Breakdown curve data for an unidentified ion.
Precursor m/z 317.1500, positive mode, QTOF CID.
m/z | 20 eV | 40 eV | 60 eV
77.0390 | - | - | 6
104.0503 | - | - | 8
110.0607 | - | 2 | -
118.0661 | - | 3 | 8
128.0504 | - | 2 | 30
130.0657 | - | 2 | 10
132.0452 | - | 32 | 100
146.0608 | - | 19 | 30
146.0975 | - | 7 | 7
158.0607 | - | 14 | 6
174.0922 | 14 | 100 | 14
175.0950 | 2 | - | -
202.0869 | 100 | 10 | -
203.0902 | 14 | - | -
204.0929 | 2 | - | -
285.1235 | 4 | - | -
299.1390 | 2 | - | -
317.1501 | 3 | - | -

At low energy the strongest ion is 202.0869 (C12H12NO2+), but at high energy 132.0452 (C8H6NO+) outgrows it.
ADDUCT	[M+H]+
FORMULA	C17H20N2O4
SMILES	c1ccc2c(c1)CC(CCC(=O)NC1(C(=O)OC)CC1)C(=O)N2
